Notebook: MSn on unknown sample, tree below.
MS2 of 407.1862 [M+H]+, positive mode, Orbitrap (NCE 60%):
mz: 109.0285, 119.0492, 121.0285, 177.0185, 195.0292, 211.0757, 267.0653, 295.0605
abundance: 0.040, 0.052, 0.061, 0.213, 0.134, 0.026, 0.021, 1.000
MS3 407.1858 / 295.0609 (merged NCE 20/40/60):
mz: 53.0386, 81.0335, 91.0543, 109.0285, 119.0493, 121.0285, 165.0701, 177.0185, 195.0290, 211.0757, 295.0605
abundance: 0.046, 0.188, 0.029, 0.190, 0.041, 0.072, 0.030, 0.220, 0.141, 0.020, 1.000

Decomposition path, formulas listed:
C25H27O5+, minus C8H16 gives C17H11O5+
FORMULA	C25H26O5
SMILES	CC(C)=CCc1c(O)c(CC=C(C)C)c2occ(-c3ccc(O)cc3)c(=O)c2c1O
NAME	6,8-diprenylgenistein
